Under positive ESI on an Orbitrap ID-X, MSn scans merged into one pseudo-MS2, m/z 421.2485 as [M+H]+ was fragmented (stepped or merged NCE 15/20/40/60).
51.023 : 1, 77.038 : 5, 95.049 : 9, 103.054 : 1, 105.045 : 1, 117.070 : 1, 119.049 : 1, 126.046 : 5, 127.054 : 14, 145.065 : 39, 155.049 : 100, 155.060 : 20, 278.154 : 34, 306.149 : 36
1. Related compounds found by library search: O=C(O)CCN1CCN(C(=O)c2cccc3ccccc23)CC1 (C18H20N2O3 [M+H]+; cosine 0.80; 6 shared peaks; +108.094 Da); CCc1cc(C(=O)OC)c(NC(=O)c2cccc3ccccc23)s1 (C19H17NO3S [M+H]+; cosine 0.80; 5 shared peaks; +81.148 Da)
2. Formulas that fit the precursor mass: C26H32N2O3 (-0.2 ppm), C23H36ClF3O (+1.3 ppm), C13H31F3N8O4 (-1.9 ppm), C15H35ClF2N6O3 (-3.6 ppm), C16H33FN8O2S (-4.5 ppm); 34 CHNOPSFCl formulas within 5 ppm
3. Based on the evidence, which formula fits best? C26H32N2O3
4. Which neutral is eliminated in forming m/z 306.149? C6H13NO
5. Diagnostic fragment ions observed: 77.038 = phenyl
6. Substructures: amide; alcohol; benzene ring; pyrrolidine
7. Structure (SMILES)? O=C(C1CC2CCCCC2N1C(=O)c1ccc2ccccc2c1)N1CCCC(O)CC1
